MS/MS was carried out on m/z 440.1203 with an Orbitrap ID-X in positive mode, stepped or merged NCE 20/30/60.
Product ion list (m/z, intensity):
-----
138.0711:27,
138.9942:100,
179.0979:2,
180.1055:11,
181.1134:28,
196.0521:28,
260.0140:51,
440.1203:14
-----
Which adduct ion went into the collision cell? [M+H]+
So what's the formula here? C20H23ClFN3O3S
In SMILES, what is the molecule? O=C(NCCCS(=O)(=O)N1CCN(c2ccc(F)cc2)CC1)c1ccc(Cl)cc1
